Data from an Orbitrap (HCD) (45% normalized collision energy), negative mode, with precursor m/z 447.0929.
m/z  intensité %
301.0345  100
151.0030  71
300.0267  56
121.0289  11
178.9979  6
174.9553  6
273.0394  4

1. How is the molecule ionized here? [M-H]-
2. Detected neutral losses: C6H10O4 (an anhydro-deoxyhexose) to 301.0345
3. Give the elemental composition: C21H20O11
4. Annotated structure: CC1OC(Oc2cc(O)c3c(=O)c(O)c(-c4ccc(O)c(O)c4)oc3c2)C(O)C(O)C1O
5. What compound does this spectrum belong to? Vincetoxicoside B
